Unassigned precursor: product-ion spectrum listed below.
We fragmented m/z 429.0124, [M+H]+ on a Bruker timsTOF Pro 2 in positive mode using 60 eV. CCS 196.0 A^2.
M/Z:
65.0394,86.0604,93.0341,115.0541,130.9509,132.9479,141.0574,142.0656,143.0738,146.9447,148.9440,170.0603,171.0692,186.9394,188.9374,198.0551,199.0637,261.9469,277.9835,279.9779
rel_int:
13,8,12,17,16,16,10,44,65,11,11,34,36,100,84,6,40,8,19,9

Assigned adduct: [M+H]+. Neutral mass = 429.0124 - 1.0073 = 428.0051 Da.
The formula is C16H17BrN2O5S (+2.3 ppm, RDBE 9).
Major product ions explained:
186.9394 C6H4BrO2+, loss of C10H14N2O3S
170.0603 C11H8NO+, loss of C5H10BrNO4S
146.9447 C4H4BrO+, loss of C12H14N2O4S
130.9509 C4H4Br+, loss of C12H14N2O5S
93.0341 C6H5O+, loss of C10H13BrN2O4S
86.0604 C4H8NO+, loss of C12H10BrNO4S
65.0394 C5H5+, loss of C11H13BrN2O5S
Answer: C16H17BrN2O5S, Cc1cc(Br)oc1C(=O)Nc1ccc(S(=O)(=O)N2CCOCC2)cc1
